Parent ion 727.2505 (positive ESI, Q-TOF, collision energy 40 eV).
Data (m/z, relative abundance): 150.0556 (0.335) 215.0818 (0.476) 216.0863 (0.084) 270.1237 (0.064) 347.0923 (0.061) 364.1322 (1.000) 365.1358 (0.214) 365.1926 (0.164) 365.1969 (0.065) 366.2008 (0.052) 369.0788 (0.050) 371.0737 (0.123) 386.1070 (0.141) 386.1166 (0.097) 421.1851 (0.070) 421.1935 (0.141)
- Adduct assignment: [2M+H]+
- Predicted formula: C20H17N3O4
- What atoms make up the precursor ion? C40H35N6O8+
- Propose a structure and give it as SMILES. O=C(Nc1cccc2[nH]ccc12)C1CC(=O)N(c2ccc3c(c2)OCO3)C1
